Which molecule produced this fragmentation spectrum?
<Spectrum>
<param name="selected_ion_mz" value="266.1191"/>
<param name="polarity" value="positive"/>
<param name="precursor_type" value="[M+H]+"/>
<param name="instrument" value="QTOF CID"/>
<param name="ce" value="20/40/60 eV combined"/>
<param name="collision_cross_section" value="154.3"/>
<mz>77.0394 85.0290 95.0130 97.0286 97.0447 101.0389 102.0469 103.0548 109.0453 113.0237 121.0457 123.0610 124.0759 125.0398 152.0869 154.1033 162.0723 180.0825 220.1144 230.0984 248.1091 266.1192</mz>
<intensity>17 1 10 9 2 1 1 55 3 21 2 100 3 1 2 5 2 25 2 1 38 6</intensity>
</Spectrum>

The [M+H]+ assignment implies a neutral mass of 266.1191 - 1.0073 = 265.1118 Da.
There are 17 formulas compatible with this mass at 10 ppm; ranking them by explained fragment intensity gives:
C14H16FNO3 +1.5 ppm, 92%
C7H13F2N7O2 +7.3 ppm, 73%
C12H13F2N5 -7.8 ppm, 57%
C14H16FNO3 explains m/z 220.1144 as C13H15FNO+, a fragment for which C7H13F2N7O2 has no subformula.
The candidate C14H16FNO3 wins on explained fragment intensity; error +1.5 ppm, RDBE 7.
Product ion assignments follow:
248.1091 C14H15FNO2+, loss of water (H2O)
180.0825 C10H11FNO+, loss of C4H6O2
123.0610 C8H8F+, loss of C6H9NO3
113.0237 C5H5O3+, loss of C9H12FN
103.0548 C8H7+, loss of C6H10FNO3
97.0286 C5H5O2+, loss of C9H12FNO
95.0130 C5H3O2+, loss of C9H14FNO
Fragments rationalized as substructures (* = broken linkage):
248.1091 *C(=O)C1(C(=O)N(C)CCc2ccc(F)cc2)CC1
180.0825 *C(=O)N(C)CCc1ccc(F)cc1
123.0610 *CCc1ccc(F)cc1
113.0237 *C(=O)C1(C(=O)O)CC1
Solution: 1-{[2-(4-fluorophenyl)ethyl](methyl)carbamoyl}cyclopropane-1-carboxylic acid (C14H16FNO3), SMILES CN(CCc1ccc(F)cc1)C(=O)C1(C(=O)O)CC1.
